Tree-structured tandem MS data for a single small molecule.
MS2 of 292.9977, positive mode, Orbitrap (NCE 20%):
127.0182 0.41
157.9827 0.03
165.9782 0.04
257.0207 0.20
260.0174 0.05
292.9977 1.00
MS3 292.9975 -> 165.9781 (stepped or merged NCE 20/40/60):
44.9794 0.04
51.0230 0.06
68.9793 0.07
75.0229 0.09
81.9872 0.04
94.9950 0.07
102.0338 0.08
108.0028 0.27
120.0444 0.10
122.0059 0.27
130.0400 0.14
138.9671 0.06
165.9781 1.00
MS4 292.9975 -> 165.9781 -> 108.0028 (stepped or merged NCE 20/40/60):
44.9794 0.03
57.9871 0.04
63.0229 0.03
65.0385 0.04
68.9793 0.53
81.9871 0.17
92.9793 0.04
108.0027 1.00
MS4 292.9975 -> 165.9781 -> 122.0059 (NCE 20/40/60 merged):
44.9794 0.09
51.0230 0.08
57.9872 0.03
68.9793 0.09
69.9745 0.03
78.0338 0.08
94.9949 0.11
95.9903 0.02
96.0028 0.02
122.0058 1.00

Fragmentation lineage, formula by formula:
C13H10ClN2S2+ -(C6H6ClN)-> C7H4NS2+ -(CNS)-> C6H4S+
C13H10ClN2S2+ -(C6H6ClN)-> C7H4NS2+ -(CS)-> C6H4NS+
ADDUCT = [M+H]+
FORMULA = C13H9ClN2S2
SMILES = c1ccc2sc(Sc3ccc(N)cc3Cl)nc2c1
